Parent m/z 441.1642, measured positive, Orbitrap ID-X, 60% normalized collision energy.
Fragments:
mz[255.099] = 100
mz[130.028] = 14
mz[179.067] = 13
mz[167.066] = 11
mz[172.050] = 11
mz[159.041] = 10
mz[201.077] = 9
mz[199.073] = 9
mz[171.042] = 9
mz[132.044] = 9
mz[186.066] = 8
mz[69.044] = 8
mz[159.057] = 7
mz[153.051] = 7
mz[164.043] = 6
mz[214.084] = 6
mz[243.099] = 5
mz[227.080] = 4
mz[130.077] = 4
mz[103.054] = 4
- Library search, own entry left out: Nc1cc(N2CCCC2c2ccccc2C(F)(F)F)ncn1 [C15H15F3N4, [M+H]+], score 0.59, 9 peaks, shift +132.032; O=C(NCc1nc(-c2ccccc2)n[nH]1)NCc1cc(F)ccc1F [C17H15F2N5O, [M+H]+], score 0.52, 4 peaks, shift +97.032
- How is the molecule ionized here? [M+H]+
- Monoisotopic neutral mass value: 440.1572
- Neutral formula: C22H19F3N6O
- Major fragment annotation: 255.099 C12H11N6O+, 243.099 C11H11N6O+, 214.084 C11H11F3N+, 199.073 C11H10F3+, 179.067 C11H9F2+, 167.066 C10H9F2+, 153.051 C9H7F2+, 130.028 C8H4NO+
- Groups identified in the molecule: benzene ring; pyrrolidine; trifluoromethyl
- In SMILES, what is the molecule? FC(F)(F)c1ccc(C2CCN(c3nnc(-c4n[nH]c(=O)c5ccccc45)n3C)C2)cc1
